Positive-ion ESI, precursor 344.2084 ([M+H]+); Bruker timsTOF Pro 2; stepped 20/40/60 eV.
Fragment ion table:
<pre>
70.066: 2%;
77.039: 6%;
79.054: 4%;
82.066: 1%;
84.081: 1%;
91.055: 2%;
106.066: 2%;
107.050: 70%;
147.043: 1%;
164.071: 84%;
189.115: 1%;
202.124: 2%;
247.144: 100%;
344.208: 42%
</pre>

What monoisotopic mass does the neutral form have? 343.2008
Molecular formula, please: C18H25N5O2
What's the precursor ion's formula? C18H26N5O2+
In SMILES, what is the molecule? C1(Cn2nc(C)nc2C)CCCN1Cc1cccc(OCC(N)=O)c1
State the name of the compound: 2-[3-({2-[(3,5-dimethyl-1H-1,2,4-triazol-1-yl)methyl]pyrrolidin-1-yl}methyl)phenoxy]acetamide
